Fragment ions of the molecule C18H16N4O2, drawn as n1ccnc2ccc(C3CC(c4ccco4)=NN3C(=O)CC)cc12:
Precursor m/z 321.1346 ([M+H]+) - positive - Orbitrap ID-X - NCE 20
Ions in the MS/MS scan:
Big peaks (> 30 %): [321.1349]
Mid-size peaks (5–30 %): [135.0553,248.0821,265.1087]
Small peaks (≤ 5 %): [160.0387,233.0711]
